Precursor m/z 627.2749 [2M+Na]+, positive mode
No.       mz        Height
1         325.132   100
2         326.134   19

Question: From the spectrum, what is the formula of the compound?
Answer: C17H19FN2O2
Question: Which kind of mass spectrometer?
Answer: Bruker timsTOF Pro 2
Question: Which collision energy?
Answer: 20/40/60 eV combined
Question: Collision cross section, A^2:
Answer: 244.3
